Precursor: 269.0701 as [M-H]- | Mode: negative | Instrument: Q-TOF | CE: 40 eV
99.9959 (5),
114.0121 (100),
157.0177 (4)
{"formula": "C12H15ClN2O3", "precursor_ion": "C12H14ClN2O3-", "groups": "carboxylic acid; amide; aryl chloride", "smiles": "c1(C(=O)NC(C)(C(=O)O)C2CC2)cc(Cl)cn1C"}
